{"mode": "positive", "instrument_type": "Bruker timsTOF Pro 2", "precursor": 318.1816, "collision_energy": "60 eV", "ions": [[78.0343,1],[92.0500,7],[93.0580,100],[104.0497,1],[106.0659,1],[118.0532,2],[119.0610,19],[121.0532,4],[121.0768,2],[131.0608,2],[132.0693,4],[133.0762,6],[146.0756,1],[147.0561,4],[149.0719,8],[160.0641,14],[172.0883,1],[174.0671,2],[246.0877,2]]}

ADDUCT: [M+H]+
FORMULA: C17H23N3O3
SMILES: C(=O)(NCC(CC(C)C)OC)c1coc(-c2ccnc(C)c2)n1
